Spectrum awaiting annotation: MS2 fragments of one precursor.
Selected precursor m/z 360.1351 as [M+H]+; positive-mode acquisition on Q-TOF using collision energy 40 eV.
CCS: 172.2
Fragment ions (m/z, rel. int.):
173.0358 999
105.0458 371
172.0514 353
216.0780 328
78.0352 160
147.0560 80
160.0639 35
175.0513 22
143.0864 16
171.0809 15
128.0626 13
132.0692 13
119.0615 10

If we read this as [M+H]+, the neutral should be 360.1351 - 1.0073 = 359.1278 Da.
Exam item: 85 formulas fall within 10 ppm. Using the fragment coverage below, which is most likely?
C14H17N9OS +0.4 ppm, 100%
C18H18FN3O4 -0.9 ppm, 100%
C19H22NO4P -2.3 ppm, 100%
C21H17N3O3 +2.3 ppm, 100%
C20H22ClNO3 -2.8 ppm, 100%
Tied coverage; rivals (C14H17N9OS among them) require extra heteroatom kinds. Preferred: C21H17N3O3, +2.3 ppm, RDBE 15.
Subformula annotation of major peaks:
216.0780 C11H10N3O2+, loss of C10H8O
173.0358 C9H5N2O2+, loss of C12H13NO
172.0514 C9H6N3O+, loss of C12H12O2
147.0560 C8H7N2O+, loss of C13H11NO2
Structural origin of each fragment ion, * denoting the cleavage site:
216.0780 *CCNC(=O)c1cnc2ccccn2c1=O
173.0358 *C(=O)c1cnc2ccccn2c1=O
147.0560 *c1cnc2ccccn2c1=O
Taken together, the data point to O=C(NCCOc1ccc2ccccc2c1)c1cnc2ccccn2c1=O (C21H17N3O3).
